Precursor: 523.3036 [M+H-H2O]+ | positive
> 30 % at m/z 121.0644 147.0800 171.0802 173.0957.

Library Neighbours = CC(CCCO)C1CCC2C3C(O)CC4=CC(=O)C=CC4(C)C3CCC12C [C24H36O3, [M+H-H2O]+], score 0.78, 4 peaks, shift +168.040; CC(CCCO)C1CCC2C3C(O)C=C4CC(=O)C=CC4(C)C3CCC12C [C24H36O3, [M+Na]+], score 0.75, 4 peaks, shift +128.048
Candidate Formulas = C24H36F4N10 (+1.5 ppm), C19H45N10O4PS (-2.7 ppm), C32H44O7 (-3.4 ppm); 103 CHNOPSFCl formulas within 5 ppm
Formula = C32H44O7
Name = Ciclesonide
Smiles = CC(C)C(=O)OCC(=O)C12OC(C3CCCCC3)OC1CC1C3CCC4=CC(=O)C=CC4(C)C3C(O)CC12C
Instrument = Orbitrap ID-X
Collision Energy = NCE 60
